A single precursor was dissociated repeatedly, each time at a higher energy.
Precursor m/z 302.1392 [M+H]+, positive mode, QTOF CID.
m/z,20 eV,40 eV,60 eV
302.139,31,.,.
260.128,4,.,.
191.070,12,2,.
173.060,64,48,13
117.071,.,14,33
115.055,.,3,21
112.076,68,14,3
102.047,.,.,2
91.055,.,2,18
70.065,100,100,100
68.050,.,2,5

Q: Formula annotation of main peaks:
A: 191.070 C11H11O3+; 173.060 C11H9O2+; 117.071 C9H9+; 115.055 C9H7+; 112.076 C6H10NO+; 70.065 C4H8N+
Q: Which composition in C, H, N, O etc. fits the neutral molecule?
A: C17H19NO4
Q: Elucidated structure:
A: CC(=O)N1CCC(OC(=O)c2cc3cc(C)c(C)cc3o2)C1
